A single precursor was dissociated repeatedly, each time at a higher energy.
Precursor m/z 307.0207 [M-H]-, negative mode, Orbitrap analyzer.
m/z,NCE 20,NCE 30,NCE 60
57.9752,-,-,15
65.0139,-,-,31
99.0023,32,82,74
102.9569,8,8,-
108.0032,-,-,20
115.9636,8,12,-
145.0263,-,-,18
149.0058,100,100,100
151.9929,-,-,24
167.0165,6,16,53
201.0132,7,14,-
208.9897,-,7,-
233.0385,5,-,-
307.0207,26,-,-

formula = C13H12N2O3S2
smiles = COC(=O)c1ccccc1SCC(=O)Nc1nccs1
name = methyl 2-{[2-oxo-2-(1,3-thiazol-2-ylamino)ethyl]sulfanyl}benzoate
